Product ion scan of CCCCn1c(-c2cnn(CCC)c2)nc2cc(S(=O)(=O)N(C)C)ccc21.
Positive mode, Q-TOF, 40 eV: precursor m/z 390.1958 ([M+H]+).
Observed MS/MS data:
225.1146:22[C13H13N4+] 226.1218:57 241.1090:13 282.1851:100 292.0877:14[C12H14N5O2S+] 334.1345:73[C15H20N5O2S+] 348.1505:7[C16H22N5O2S+] 390.1973:59[C19H28N5O2S+]
Collision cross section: 202.7
